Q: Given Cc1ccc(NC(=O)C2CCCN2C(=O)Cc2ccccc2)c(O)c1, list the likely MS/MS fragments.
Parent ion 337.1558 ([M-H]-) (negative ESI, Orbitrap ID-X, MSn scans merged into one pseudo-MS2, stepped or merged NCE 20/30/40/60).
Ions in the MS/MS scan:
S (> 30 %): m/z 122.061; 219.114
M (5–30 %): m/z 107.038; 121.053; 132.046
W (≤ 5 %): m/z 89.027; 90.035; 201.103
